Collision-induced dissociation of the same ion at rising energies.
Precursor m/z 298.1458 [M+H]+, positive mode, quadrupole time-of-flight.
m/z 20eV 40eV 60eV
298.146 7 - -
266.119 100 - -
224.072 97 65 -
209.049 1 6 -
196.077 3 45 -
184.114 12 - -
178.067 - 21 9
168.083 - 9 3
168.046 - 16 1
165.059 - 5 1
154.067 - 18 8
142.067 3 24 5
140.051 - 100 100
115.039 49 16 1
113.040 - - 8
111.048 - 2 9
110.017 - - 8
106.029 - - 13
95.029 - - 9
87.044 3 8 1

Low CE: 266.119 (C14H17FNO3+) most intense. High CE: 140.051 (C7H7FNO+) most intense.
- Formula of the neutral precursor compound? C15H20FNO4
- Give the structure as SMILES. COC(=O)CCC(=O)N(c1ccc(OC)c(F)c1)C(C)C
